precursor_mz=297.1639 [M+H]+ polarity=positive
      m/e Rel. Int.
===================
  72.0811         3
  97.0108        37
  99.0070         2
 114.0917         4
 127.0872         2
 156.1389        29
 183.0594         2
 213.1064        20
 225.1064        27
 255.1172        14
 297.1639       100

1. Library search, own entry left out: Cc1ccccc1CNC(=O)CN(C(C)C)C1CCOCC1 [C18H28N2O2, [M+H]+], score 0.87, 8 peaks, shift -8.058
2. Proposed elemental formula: C15H24N2O2S
3. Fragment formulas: 255.1172 C12H19N2O2S+; 225.1064 C11H17N2OS+; 213.1064 C10H17N2OS+; 156.1389 C9H18NO+; 97.0108 C5H5S+
4. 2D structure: CC(C)N(CC(=O)NCc1cccs1)C1CCOCC1
5. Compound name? 2-[(oxan-4-yl)(propan-2-yl)amino]-N-[(thiophen-2-yl)methyl]acetamide
6. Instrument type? Bruker timsTOF Pro 2
7. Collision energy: 20 eV
8. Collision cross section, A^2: 171.8
